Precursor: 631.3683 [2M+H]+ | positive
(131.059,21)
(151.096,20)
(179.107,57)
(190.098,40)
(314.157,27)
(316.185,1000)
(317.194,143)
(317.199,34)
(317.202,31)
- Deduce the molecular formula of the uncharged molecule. C15H21N7O
- formula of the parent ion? C30H43N14O2+
- Proposed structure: Cc1nnc2n1CC(C(=O)Nc1cc(C3CC3)n(C)n1)N(C)C2
- MS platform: Bruker timsTOF Pro 2
- CE: 40 eV
- Collision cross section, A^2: 255.7
